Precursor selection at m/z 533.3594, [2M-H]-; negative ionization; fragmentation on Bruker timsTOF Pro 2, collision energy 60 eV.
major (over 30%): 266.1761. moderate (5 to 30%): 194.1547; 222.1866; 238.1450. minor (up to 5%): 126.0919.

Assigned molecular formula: C15H25NO3. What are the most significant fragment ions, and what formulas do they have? 266.1761 C15H24NO3-; 238.1450 C13H20NO3-; 222.1866 C14H24NO-; 194.1547 C12H20NO-; 126.0919 C7H12NO-. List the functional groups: carboxylic acid, amide, piperidine. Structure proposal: CCC1(C(=O)N2CCCC(CCC(=O)O)C2)CCC1. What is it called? 3-[1-(1-ethylcyclobutanecarbonyl)piperidin-3-yl]propanoic acid.
